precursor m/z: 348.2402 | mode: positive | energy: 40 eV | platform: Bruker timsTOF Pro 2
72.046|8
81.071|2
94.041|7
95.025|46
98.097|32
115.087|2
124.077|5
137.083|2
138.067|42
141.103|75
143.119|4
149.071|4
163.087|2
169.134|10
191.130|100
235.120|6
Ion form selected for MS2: [M+H]+
Exact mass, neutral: 347.2321
Formulas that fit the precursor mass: C18H29N5O2 (+2.3 ppm), C18H37NOS2 (+3.6 ppm), C17H33NO6 (+6.2 ppm), C15H33N5O2S (-7.4 ppm), C23H29N3 (-9.3 ppm); 13 CHNOPSFCl formulas within 10 ppm
What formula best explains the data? C18H29N5O2
Which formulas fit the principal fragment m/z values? 191.130 C10H15N4+; 141.103 C7H13N2O+; 95.025 C4H3N2O+
Which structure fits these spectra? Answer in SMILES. CN(C)C(=O)N1CCN(C(=O)c2ccnn2C2CCCC2)C(C)(C)C1
Identified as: 4-(1-cyclopentyl-1H-pyrazole-5-carbonyl)-N,N,3,3-tetramethylpiperazine-1-carboxamide
